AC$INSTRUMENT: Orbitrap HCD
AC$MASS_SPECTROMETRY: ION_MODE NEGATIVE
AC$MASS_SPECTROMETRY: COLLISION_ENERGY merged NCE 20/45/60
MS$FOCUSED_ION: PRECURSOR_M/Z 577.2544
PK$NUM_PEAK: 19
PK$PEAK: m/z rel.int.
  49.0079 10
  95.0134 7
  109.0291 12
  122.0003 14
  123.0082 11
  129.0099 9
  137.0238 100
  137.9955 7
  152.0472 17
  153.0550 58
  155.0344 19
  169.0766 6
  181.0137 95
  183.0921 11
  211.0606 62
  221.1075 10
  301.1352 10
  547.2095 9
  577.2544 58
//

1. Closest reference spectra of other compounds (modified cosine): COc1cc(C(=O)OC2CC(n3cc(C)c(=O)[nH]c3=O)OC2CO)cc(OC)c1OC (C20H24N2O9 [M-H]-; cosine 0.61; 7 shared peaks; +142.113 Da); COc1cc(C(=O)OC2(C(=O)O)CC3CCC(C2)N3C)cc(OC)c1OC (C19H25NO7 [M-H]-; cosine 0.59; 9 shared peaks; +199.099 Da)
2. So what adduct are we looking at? [M-H]-
3. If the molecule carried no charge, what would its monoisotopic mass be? 578.2628
4. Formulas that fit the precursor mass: C32H38N2O8 (-2.0 ppm), C20H44ClN6O9P (+3.6 ppm), C33H39F5OS (-4.3 ppm), C19H44Cl2N10O4S (-4.8 ppm); 232 CHNOPSFCl formulas within 5 ppm
5. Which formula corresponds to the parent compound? C32H38N2O8
6. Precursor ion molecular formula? C32H37N2O8-
7. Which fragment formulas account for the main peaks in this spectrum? 211.0606 C10H11O5-; 155.0344 C7H7O4-; 153.0550 C8H9O3-
8. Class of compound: Alkaloids and derivatives / Yohimbine alkaloids
9. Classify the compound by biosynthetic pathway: Alkaloids / Tryptophan alkaloids / Yohimbine-like alkaloids
10. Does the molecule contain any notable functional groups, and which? ester; methoxy; tertiary amine; benzene ring; indole; piperidine
11. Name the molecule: Deserpidine
12. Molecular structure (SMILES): COC(=O)C1C2CC3c4[nH]c5ccccc5c4CCN3CC2CC(OC(=O)c2cc(OC)c(OC)c(OC)c2)C1OC
13. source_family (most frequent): Apocynaceae
